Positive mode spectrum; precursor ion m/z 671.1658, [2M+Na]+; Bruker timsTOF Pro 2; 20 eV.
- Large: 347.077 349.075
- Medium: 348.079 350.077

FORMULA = C15H17ClN2O4
